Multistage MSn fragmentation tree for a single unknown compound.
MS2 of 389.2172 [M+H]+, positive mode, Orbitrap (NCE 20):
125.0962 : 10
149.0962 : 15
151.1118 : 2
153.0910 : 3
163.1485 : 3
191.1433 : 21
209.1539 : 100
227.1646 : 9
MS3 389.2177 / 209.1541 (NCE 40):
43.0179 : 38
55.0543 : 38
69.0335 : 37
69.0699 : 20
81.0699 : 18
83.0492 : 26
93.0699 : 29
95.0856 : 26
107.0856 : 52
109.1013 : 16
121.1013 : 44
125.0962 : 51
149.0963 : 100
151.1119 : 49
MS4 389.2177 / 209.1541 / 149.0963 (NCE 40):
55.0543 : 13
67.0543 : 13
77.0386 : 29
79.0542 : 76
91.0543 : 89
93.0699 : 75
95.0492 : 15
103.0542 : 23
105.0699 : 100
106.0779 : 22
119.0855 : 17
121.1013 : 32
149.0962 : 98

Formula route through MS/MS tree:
C19H33O8+, minus C6H12O6 gives C13H21O2+, minus C3H8O gives C10H13O+
Q: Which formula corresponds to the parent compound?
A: C19H32O8
Q: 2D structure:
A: CC1=CC(=O)CC(C)(C)C1(O)CCC(C)OC1OC(CO)C(O)C(O)C1O
Q: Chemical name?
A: icariside B5
